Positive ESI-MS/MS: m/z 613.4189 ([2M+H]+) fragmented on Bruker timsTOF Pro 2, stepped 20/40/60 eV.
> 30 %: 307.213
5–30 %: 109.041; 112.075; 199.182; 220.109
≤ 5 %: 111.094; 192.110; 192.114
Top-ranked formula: C16H26N4O2. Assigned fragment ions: 307.213 C16H27N4O2+; 220.109 C11H14N3O2+; 199.182 C11H23N2O+; 112.075 C6H10NO+; 109.041 C5H5N2O+. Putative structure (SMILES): Cc1nc(C(=O)N2CCC(C(=O)NC(C)C(C)C)CC2)c[nH]1.
